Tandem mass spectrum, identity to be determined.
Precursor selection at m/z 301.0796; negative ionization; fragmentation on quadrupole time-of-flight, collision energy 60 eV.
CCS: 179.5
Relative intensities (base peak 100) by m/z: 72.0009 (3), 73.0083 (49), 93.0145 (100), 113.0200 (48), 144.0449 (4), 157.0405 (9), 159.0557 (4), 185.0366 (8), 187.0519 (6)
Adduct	[M-H]-
Formula	C16H12F2N2O2
Smiles	Fc1ccc(C(=O)Nc2ccc3c(c2)NC(=O)CC3)cc1F
